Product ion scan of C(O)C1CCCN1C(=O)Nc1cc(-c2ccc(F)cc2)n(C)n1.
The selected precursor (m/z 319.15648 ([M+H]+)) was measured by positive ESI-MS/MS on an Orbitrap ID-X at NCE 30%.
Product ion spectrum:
192.09311  100 [C10H11FN3+] / 102.09117  96 [C5H12NO+] / 218.07251  74 [C11H9FN3O+] / 84.08061  19 [C5H10N+] / 128.07042  14 [C6H10NO2+] / 85.06460  10 [C5H9O+] / 67.05409  3 [C5H7+] / 100.07553  3 [C5H10NO+] / 319.15652  2 [C16H20FN4O2+]
